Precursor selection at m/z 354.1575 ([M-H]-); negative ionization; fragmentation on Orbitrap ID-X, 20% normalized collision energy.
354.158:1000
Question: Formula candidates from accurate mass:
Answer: C18H21N5O3 (+0.9 ppm), C17H25NO7 (+4.7 ppm), C14H29NO7S (-4.8 ppm); 24 CHNOPSFCl formulas within 5 ppm
Question: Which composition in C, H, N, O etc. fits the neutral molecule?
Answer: C18H21N5O3
Question: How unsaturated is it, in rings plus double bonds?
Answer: 11
